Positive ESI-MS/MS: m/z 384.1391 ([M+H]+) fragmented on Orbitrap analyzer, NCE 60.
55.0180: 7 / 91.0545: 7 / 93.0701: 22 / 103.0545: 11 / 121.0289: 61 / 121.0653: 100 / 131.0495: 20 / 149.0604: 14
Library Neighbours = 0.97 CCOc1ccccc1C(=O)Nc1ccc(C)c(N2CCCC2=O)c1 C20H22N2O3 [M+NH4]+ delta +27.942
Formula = C20H21N3O3S
Fragments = 149.0604 C9H9O2+, 131.0495 C9H7O+, 121.0653 C8H9O+, 121.0289 C7H5O2+, 103.0545 C8H7+, 93.0701 C7H9+, 91.0545 C7H7+, 55.0180 C3H3O+
Smiles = CCOc1ccccc1C(=O)N1CCC(c2nnc(-c3ccsc3)o2)CC1
